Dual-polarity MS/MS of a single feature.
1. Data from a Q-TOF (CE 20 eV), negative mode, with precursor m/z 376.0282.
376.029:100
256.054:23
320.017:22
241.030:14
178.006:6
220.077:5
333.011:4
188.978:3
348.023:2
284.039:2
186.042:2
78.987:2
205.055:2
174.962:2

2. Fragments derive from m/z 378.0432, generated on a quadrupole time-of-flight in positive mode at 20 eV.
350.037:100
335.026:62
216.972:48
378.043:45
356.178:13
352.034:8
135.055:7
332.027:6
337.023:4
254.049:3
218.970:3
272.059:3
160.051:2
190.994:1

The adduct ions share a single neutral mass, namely 377.0355 from 376.0282 as [M-H]-, 377.0359 from 378.0432 as [M+H]+.
Composition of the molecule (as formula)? C15H12ClN5O3S
Fragment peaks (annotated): from the [M+H]+ precursor, 216.972 C8H6ClO3S+
Elucidated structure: CS(=O)(=O)c1ccc(Cl)c(C(=O)Nc2cccc(-c3nnn[nH]3)c2)c1
